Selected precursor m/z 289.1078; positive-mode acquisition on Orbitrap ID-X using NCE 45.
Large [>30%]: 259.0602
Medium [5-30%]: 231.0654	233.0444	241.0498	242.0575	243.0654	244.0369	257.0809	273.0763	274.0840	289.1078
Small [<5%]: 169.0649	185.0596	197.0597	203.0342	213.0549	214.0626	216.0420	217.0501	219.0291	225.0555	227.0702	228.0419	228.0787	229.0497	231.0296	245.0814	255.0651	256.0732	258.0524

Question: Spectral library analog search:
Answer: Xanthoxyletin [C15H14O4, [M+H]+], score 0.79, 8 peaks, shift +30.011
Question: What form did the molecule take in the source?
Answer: [M+H]+
Question: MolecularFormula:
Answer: C16H16O5
Question: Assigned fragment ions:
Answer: 259.0602 C14H11O5+; 257.0809 C15H13O4+; 243.0654 C14H11O4+
Question: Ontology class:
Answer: Coumarins and derivatives / Pyranocoumarins
Question: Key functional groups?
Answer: methoxy; benzene ring
Question: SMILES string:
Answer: COc1c2c(c(OC)c3oc(=O)ccc13)OC(C)(C)C=C2
Question: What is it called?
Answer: Racemosin
Question: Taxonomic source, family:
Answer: Rutaceae
